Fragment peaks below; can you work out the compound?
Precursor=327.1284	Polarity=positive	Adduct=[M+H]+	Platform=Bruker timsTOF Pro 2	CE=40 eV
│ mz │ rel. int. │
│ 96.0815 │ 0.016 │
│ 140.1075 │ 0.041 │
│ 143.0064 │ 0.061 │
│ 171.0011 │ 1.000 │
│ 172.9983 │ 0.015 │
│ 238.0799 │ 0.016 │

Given [M+H]+, one obtains M = 327.1284 - 1.0073 = 326.1211 Da.
54 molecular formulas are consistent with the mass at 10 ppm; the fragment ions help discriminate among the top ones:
C11H17F3N4O4 +2.9 ppm, 99%
C16H20ClFN2O2 +4.3 ppm, 99%
C15H20FN2O3P +4.8 ppm, 99%
C14H16F2N4O3 +6.4 ppm, 99%
C10H15FN10S +7.8 ppm, 97%
Although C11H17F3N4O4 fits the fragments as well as C16H20ClFN2O2 does, the formula is C16H20ClFN2O2 (+4.3 ppm, RDBE 7).
Formulas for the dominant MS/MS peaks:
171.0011 C8H5ClFO+, loss of C8H16N2O
143.0064 C7H5ClF+, loss of C9H16N2O2
140.1075 C8H14NO+, loss of C8H7ClFNO
Spectrum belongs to 9-(3-chloro-2-fluoro-4-methylbenzoyl)-1-oxa-4,9-diazaspiro[5.5]undecane (C16H20ClFN2O2); structure given as Cc1ccc(C(=O)N2CCC3(CC2)CNCCO3)c(F)c1Cl.
